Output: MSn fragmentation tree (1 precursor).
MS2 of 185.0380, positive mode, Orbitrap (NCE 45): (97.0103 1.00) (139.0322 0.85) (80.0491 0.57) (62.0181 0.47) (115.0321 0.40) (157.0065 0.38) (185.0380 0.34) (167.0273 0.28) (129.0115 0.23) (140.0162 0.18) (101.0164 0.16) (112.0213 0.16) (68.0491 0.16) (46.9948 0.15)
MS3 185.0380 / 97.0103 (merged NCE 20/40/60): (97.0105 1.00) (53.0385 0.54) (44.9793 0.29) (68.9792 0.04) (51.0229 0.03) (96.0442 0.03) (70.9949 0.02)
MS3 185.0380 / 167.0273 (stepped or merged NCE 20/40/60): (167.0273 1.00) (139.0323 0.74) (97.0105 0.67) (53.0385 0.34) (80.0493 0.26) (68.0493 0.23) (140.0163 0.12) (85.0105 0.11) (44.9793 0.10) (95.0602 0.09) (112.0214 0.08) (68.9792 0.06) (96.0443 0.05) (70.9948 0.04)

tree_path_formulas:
C7H9N2O2S+, minus H2O gives C7H7N2OS+
ADDUCT: [M+H]+
FORMULA: C7H8N2O2S
SMILES: Nc1nc(C2CC2)c(C(=O)O)s1
